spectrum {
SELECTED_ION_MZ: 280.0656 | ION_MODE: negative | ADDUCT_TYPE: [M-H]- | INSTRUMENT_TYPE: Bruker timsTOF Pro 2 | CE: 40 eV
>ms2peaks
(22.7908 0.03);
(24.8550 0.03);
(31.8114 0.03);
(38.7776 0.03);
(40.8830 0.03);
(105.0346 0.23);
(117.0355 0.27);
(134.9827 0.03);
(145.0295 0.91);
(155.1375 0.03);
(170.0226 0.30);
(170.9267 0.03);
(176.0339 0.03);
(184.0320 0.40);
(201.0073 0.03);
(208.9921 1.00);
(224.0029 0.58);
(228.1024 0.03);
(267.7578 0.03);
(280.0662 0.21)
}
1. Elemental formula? C13H15NO4S
2. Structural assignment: CC(C)(C)NS(=O)(=O)c1ccc2oc(=O)ccc2c1
3. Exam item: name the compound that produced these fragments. N-tert-butyl-2-oxo-2H-chromene-6-sulfonamide
